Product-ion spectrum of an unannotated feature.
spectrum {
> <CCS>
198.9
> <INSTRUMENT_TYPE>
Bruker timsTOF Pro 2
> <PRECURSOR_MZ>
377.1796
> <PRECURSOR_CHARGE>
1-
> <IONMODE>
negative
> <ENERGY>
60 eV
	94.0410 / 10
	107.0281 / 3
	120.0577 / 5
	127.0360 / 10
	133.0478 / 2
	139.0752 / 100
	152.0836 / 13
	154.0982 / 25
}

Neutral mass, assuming [M-H]-: 377.1796 + 1.0073 = 378.1869 Da.
Even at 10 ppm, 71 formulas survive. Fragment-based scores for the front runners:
C19H24F2N4O2 +0.4 ppm, 100%
C14H30N6O2S2 -0.8 ppm, 100%
C12H24F2N10S -1.4 ppm, 100%
C16H25F3N4O3 -2.6 ppm, 100%
Coverage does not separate C19H24F2N4O2 from C14H30N6O2S2; the formula is C19H24F2N4O2 (+0.4 ppm, RDBE 9).
Reading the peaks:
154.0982 C7H12N3O-, loss of C12H11F2NO
127.0360 C7H5F2-, loss of C12H18N4O2
94.0410 C4H4N3-, loss of C15H19F2NO2
Fragments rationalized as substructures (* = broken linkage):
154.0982 *Nc1cc(CCOC)nn1C
127.0360 *C(*)c1cc(F)ccc1F
94.0410 *Nc1cc(*)nn1C
Structure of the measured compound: 3-(2,5-difluorophenyl)-N-[3-(2-methoxyethyl)-1-methyl-1H-pyrazol-5-yl]piperidine-1-carboxamide, C19H24F2N4O2, COCCc1cc(NC(=O)N2CCCC(c3cc(F)ccc3F)C2)n(C)n1.
